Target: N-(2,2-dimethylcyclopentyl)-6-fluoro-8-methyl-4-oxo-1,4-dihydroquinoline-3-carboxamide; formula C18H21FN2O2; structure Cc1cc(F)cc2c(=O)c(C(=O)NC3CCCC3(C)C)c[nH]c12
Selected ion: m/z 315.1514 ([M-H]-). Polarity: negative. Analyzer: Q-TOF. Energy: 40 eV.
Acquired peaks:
big peaks (above 30% of base peak): 176.0519 [C10H7FNO-], 315.1520 [C18H20FN2O2-]
mid-size peaks (5-30%): 175.0436 [C10H6FNO-]
small peaks (below 5%): 219.0574 [C11H8FN2O2-]
